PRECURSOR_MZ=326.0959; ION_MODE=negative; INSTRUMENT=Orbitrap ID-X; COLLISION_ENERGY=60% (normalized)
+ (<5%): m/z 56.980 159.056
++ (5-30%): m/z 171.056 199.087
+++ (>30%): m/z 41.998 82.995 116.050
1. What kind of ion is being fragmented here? [M-H]-
2. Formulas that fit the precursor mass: C15H19FNO4P (-1.2 ppm), C18H18NO3P (+2.3 ppm), C17H17N3O2S (-3.0 ppm), C14H19Cl2N5 (+4.4 ppm); 31 CHNOPSFCl formulas within 5 ppm
3. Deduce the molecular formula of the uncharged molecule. C17H17N3O2S
4. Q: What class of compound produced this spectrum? Organoheterocyclic compounds > Indoles and derivatives > Indolecarboxylic acids and derivatives
5. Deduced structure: O=C(NCCCNC(=O)c1cccs1)c1cc2ccccc2[nH]1
6. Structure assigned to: N-{3-[(thiophen-2-ylcarbonyl)amino]propyl}-1H-indole-2-carboxamide
